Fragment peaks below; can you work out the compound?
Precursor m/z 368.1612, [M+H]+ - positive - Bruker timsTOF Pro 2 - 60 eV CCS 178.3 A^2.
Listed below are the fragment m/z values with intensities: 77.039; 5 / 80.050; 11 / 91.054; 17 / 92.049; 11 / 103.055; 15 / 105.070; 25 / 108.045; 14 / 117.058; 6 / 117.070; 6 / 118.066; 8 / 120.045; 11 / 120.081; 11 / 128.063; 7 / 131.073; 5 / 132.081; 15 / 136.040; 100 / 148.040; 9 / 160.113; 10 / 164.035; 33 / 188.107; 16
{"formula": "C20H21N3O4", "smiles": "C(NC(=O)c1cc(C(=O)O)cnc1C)c1ccc(CN2CCCC2=O)cc1"}
